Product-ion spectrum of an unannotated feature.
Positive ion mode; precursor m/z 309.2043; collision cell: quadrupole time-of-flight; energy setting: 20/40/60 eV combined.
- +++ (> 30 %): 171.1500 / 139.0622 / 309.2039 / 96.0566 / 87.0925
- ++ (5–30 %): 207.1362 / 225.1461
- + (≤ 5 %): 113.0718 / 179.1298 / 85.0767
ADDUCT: [M+H]+
NEUTRAL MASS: 308.1961
PRECURSOR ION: C14H25N6O2+
FRAGMENTS: 207.1362 C9H15N6+; 171.1500 C9H19N2O+; 139.0622 C5H7N4O+; 96.0566 C4H6N3+; 87.0925 C4H11N2+
FORMULA: C14H24N6O2
RDBE: 6
GROUPS: amide; urea; piperazine
NAME: 4-(2,2-dimethylpropanoyl)-N-[(1-methyl-1H-1,2,4-triazol-3-yl)methyl]piperazine-1-carboxamide
SMILES: n1cn(C)nc1CNC(=O)N1CCN(C(=O)C(C)(C)C)CC1
